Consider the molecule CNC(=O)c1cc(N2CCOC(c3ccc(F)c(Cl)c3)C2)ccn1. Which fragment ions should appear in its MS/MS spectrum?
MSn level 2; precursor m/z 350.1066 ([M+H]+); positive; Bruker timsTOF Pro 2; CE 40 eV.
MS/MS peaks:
s, over 30%: [291.070; 332.097]
m, 5 to 30%: [350.106; 143.006; 105.045]
w, up to 5%: [157.022; 119.060; 78.034; 198.047; 235.042]
